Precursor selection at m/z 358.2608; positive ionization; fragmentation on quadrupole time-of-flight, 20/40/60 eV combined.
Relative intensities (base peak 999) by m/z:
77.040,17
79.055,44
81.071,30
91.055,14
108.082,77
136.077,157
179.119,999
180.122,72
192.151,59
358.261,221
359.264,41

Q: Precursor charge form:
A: [M+H]+
Q: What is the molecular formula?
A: C20H31N5O
Q: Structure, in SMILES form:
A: CN(Cc1noc2c1CCCC2)CC1CCCN(C)C1c1ccnn1C
